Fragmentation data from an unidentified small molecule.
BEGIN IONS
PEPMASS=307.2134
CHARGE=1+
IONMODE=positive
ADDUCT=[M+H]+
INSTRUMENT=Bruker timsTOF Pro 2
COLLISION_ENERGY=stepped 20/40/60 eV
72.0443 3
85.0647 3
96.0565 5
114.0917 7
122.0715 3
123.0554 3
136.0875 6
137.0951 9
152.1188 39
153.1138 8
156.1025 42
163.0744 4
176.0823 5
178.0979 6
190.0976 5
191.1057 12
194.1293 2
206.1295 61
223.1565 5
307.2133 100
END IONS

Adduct [M+H]+ -> M = 307.2134 - 1.0073 = 306.2061 Da
11 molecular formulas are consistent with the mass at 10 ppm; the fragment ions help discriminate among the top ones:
C9H26N10S -0.5 ppm, 93%
C16H26N4O2 +1.8 ppm, 100%
C9H23FN10O +6.8 ppm, 90%
Top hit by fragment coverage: C16H26N4O2 [+1.8 ppm, RDBE 6]
Major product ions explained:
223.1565 C11H19N4O+, loss of C5H8O
206.1295 C11H16N3O+, loss of C5H11NO
178.0979 C9H12N3O+, loss of C7H15NO
176.0823 C9H10N3O+, loss of C7H17NO
156.1025 C8H14NO2+, loss of C8H13N3
152.1188 C8H14N3+, loss of C8H13NO2
136.0875 C7H10N3+, loss of C9H17NO2
114.0917 C6H12NO+, loss of C10H15N3O
96.0565 C4H6N3+, loss of C12H21NO2
Matched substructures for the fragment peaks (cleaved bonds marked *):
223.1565 *NCCC(=O)Nc1cnc(C(C)(C)C)nc1
206.1295 *CCC(=O)Nc1cnc(C(C)(C)C)nc1
178.0979 *C(=O)Nc1cnc(C(C)(C)C)nc1
176.0823 *C(=O)Nc1cnc(C(C)(C)C)nc1
Our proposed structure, CC(C)(C)C(=O)NCCC(=O)Nc1cnc(C(C)(C)C)nc1, matches the formula C16H26N4O2.
